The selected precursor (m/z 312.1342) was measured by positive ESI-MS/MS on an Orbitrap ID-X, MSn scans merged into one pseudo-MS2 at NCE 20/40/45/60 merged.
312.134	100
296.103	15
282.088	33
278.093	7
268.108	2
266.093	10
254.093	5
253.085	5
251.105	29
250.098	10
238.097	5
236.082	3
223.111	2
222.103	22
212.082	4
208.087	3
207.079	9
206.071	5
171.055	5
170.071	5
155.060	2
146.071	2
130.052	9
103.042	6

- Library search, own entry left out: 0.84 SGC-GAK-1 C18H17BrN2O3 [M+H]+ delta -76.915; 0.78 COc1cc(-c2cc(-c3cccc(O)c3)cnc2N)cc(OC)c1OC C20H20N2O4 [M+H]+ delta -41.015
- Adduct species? [M+H]+
- what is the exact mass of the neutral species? 311.1270
- Which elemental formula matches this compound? C17H17N3O3
- Can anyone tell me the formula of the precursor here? C17H18N3O3+
- Give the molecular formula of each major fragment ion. 296.103 C16H14N3O3+, 282.088 C15H12N3O3+, 266.093 C15H12N3O2+, 250.098 C15H12N3O+, 222.103 C14H12N3+
- Propose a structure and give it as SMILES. c1cccc2c(Nc3cc(OC)c(OC)c(OC)c3)ncnc12
- What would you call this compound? 3,4,5-trimethoxy-N-[(4E)-quinazolin-4(1H)-ylidene]aniline
